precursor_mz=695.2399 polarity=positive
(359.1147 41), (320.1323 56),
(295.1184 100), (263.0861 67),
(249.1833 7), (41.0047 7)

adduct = [2M+Na]+
formula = C15H20N4O3S
smiles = c1(OC)c(C(=O)NCC2(S(C)=O)CCC2)cnc2c1cnn2C
instrument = Bruker timsTOF Pro 2
collision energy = 60 eV
ccs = 245.6
